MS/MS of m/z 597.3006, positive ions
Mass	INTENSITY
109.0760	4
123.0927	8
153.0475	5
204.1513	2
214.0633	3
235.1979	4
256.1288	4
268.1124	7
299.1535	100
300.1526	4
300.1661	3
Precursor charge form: [2M+H]+. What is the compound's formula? C13H22N4O2S. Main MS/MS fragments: 299.1535 C13H23N4O2S+; 123.0927 C7H11N2+; 109.0760 C6H9N2+. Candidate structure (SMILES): CNCC1CCCN1S(=O)(=O)c1cn2c(n1)CCCC2. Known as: [(1-{5H,6H,7H,8H-imidazo[1,2-a]pyridine-2-sulfonyl}pyrrolidin-2-yl)methyl](methyl)amine. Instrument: Bruker timsTOF Pro 2. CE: stepped 20/40/60 eV. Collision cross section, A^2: 234.2.
